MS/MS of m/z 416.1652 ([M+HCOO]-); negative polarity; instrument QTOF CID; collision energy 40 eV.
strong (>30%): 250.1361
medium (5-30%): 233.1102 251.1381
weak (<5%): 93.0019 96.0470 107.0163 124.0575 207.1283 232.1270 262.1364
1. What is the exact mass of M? 371.1679
2. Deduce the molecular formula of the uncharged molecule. C17H26FN3O3S
3. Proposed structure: CCS(=O)(=O)CCNC(=O)NC1CCCN(c2ccc(F)cc2C)C1
